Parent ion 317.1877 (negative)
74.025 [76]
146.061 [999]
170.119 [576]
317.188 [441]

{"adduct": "[M-H]-", "neutral_mass": "318.1943", "formula": "C18H26N2O3", "smiles": "C(Cc1ccccc1)(NC(=O)COC1CCCC(C)C1)C(N)=O", "instrument": "Bruker timsTOF Pro 2", "collision_energy": "20 eV", "ccs": "179.6"}
